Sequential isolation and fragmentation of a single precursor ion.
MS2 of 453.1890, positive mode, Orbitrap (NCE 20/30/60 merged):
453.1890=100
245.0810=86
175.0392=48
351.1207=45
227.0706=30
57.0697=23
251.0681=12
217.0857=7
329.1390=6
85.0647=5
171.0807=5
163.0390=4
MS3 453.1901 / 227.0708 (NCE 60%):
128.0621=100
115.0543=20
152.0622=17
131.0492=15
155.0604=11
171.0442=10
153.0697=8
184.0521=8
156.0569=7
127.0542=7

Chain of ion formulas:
C24H30NaO7+, minus C10H19NaO4 gives C14H11O3+
- Which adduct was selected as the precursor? [M+Na]+
- Give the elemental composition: C24H30O7
- How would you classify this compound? Coumarins and derivatives / Pyranocoumarins
- Inferred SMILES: CC(C)CC(=O)OC1c2c(ccc3ccc(=O)oc23)OC(C)(C)C1OC(=O)CC(C)C
- Reported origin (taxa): Glehnia littoralis
